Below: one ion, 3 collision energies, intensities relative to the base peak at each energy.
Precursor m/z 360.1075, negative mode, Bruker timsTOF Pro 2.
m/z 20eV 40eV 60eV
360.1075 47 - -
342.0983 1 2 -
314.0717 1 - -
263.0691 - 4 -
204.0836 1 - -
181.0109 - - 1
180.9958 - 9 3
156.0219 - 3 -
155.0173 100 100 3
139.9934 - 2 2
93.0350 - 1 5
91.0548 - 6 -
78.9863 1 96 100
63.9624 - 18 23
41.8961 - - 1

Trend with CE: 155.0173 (C7H7O2S-) dominant early, 78.9863 (CH3O2S-) dominant late.
Adduct: [M-H]-
Formula: C19H20FNO3S
Name: N-[3-(3-fluorophenyl)cyclopentyl]-2-methanesulfonylbenzamide
Smiles: CS(=O)(=O)c1ccccc1C(=O)NC1CCC(c2cccc(F)c2)C1
